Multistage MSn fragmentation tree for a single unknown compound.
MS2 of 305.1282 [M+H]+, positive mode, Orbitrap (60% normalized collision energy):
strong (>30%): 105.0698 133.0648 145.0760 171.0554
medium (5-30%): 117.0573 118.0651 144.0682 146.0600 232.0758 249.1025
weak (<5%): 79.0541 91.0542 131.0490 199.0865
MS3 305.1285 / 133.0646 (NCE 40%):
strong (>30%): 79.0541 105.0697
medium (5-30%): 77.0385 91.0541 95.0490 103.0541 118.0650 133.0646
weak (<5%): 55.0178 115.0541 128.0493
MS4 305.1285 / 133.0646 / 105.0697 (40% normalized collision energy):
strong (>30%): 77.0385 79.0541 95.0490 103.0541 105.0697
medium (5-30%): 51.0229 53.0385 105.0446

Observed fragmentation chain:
C19H17N2O2+, minus C10H8N2O gives C9H9O+, minus CO gives C8H9+
Elemental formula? C19H16N2O2
What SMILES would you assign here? O=C(Nc1cnc2ccccc2c1)C1CCOc2ccccc21
Which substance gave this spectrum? N-(quinolin-3-yl)-3,4-dihydro-2H-1-benzopyran-4-carboxamide
